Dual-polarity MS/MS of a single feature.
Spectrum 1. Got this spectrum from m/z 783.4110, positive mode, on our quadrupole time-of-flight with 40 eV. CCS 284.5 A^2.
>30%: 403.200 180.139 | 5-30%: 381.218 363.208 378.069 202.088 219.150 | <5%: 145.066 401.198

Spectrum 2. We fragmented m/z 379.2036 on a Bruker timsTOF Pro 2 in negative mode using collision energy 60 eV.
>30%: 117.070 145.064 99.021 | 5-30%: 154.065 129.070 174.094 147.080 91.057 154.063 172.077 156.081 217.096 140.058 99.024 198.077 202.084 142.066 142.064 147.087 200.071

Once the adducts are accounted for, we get 380.2109 from 783.4110 as [2M+Na]+; 380.2109 from 379.2036 as [M-H]-.
1. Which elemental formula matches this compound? C23H28N2O3
2. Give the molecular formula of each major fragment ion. from the [M-H]- precursor, 154.065 C11H8N-; 145.064 C10H9O-; 129.070 C10H9-; 117.070 C9H9-; 99.021 C3H3N2O2-
3. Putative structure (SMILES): OCC(CNC(=O)CNC(=O)c1ccc2c(c1)CCC2)Cc1ccc(C)cc1
